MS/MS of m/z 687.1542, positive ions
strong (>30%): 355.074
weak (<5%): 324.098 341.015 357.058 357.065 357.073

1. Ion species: [2M+Na]+
2. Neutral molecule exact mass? 332.0831
3. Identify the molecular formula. C16H16N2O4S
4. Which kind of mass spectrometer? Bruker timsTOF Pro 2
5. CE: 40 eV
6. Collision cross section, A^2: 242.8
